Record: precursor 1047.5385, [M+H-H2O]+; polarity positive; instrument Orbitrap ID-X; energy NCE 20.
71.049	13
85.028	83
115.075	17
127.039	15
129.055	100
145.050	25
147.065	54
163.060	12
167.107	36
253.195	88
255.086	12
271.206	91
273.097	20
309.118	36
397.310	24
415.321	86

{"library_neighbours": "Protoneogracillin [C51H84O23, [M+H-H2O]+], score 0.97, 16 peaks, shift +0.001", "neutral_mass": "1064.5403", "formula": "C51H84O23", "np_class": "Terpenoids / Steroids / Furostane steroids", "smiles": "CC(CCC1(O)OC2CC3C4CC=C5CC(OC6OC(CO)C(OC7OC(CO)C(O)C(O)C7O)C(O)C6OC6OC(C)C(O)C(O)C6O)CCC5(C)C4CCC3(C)C2C1C)COC1OC(CO)C(O)C(O)C1O", "name": "Protodeltonin"}
